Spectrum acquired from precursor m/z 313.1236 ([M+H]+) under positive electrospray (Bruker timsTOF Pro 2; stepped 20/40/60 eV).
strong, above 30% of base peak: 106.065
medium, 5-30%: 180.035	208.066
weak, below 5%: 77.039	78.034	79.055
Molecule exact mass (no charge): 312.1157
Can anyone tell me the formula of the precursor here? C15H17N6S+
For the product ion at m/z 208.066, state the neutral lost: C7H7N
Identify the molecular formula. C15H16N6S
Present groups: thioether, pyridine
SMILES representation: CCn1c(SCCc2ccncc2)nnc1-c1cnccn1
